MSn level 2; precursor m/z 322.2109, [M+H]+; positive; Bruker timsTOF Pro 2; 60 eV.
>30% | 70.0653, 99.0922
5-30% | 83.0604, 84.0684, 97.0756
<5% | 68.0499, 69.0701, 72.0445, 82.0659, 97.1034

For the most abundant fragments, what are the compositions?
99.0922 C5H11N2+; 84.0684 C4H8N2+; 70.0653 C4H8N+
What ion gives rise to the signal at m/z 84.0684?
C4H8N2+
Neutral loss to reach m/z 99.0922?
C10H16F3NO
Give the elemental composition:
C15H26F3N3O
Structure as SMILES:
CC1CCC(N2CCN(CC(=O)NCC(F)(F)F)CC2)CC1
What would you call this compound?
2-[4-(4-methylcyclohexyl)piperazin-1-yl]-N-(2,2,2-trifluoroethyl)acetamide
